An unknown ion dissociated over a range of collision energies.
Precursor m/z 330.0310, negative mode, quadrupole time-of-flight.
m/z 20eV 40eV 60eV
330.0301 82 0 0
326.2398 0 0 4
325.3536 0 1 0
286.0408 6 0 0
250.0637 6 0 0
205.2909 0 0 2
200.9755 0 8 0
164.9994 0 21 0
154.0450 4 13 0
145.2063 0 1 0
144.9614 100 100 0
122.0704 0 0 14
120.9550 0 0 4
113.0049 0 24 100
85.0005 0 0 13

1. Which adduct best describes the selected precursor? [M-H]-
2. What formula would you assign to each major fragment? 164.9994 C8H4ClNO-; 144.9614 C6H3Cl2-
3. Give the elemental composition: C14H15Cl2NO4
4. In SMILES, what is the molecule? O=C(O)CN(C(=O)c1ccc(Cl)cc1Cl)C1CCOCC1
